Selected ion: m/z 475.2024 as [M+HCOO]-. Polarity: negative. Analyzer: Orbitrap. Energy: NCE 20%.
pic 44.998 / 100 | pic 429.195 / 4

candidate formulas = C17H33F2N2O6P (-0.5 ppm), C22H30N4O3S (+0.8 ppm), C21H35ClN2O3S (-3.5 ppm); 69 CHNOPSFCl formulas within 5 ppm
formula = C22H30N4O3S
fragments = 429.195 C22H29N4O3S-, 44.998 CHO2-
neutral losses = CH2O2 (formic acid from the adduct) to 429.195
smiles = CCOC(=O)C1CCC(CNC(=O)N2CCCn3nc(-c4cccs4)cc3C2)CC1
